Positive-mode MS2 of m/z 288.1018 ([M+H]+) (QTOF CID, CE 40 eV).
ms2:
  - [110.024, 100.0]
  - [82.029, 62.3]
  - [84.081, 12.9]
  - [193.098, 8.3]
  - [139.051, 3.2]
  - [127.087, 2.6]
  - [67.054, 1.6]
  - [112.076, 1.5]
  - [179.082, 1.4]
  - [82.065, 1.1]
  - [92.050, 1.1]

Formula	C11H17N3O4S
Smiles	S(C)(=O)(=O)NC1CCCN(C(=O)c2cc(C)no2)C1
